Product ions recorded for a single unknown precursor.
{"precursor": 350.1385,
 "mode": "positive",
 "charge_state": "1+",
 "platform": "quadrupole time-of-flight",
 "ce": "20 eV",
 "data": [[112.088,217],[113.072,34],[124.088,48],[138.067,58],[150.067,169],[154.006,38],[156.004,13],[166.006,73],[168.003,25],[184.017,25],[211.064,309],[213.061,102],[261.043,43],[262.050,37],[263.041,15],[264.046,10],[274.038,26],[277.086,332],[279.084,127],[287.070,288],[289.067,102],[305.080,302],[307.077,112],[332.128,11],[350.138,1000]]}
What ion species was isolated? [M+H]+
Which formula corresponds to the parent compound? C16H20ClN5O2
Rings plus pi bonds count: 9
SMILES: CCNC(=O)c1cc(Cl)ccc1NCC(=O)Nc1cc(C)nn1C
